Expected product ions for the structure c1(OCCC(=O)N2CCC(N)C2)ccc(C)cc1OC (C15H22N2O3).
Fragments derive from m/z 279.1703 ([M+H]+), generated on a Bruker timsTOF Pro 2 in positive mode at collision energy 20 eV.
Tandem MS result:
ProductMz:
70.066 85.041 87.093 113.072 141.103 193.086 279.171
Abundance:
4 2 13 4 79 4 100
CCS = 167.5
